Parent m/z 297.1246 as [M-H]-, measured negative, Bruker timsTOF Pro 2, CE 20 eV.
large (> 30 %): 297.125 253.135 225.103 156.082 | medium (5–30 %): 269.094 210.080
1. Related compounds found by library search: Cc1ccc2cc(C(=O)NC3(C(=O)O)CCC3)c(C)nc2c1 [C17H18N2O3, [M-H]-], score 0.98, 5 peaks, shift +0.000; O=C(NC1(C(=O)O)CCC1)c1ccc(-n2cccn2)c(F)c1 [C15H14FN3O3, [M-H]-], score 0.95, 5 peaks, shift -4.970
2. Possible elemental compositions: C17H18N2O3 (+0.4 ppm), C12H27ClN2S2 (+4.9 ppm), C15H23O4P (-5.1 ppm), C8H23N6O2PS (-7.4 ppm), C12H24FO5P (-8.9 ppm); 33 CHNOPSFCl formulas within 10 ppm
3. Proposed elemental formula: C17H18N2O3
4. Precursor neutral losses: CO2 (carbon dioxide) to 253.135
5. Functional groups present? carboxylic acid; amide; benzene ring; pyridine
6. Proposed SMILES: Cc1ccc2nc(C)c(C(=O)NC3(C(=O)O)CCC3)cc2c1
